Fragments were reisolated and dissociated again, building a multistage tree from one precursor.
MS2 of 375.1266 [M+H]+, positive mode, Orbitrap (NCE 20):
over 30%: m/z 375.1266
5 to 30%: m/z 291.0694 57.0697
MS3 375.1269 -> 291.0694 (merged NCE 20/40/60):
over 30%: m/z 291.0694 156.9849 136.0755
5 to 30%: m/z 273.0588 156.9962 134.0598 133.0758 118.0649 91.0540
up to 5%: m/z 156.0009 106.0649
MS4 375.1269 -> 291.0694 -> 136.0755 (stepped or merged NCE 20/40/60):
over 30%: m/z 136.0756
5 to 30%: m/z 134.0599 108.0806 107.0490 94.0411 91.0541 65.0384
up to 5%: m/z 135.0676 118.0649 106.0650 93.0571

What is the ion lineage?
C20H21ClFN2O2+ -(C5H8O)-> C15H13ClFN2O+
Q: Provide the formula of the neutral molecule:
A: C20H20ClFN2O2
Q: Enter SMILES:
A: c1c(F)ccc(C(=O)Nc2ccc3c(c2)N(C(=O)C(C)(C)C)CC3)c1Cl
